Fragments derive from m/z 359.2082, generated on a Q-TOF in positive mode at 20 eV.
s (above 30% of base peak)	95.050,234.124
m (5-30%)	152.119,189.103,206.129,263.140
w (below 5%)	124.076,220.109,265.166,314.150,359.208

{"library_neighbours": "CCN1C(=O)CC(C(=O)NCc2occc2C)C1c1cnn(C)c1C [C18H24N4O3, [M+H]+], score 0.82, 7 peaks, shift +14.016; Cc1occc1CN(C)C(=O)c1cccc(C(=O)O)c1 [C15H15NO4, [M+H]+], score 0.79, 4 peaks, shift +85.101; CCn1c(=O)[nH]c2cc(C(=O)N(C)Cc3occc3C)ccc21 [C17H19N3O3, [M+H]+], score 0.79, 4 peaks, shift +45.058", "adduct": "[M+H]+", "candidate_formulas": "C19H26N4O3 (+1.2 ppm), C13H31ClN4O5 (+7.3 ppm), C12H31N4O6P (+7.8 ppm); 44 CHNOPSFCl formulas within 10 ppm", "formula": "C19H26N4O3", "smiles": "CCN1C(=O)CC(C(=O)N(C)Cc2occc2C)C1c1cnn(C)c1C"}
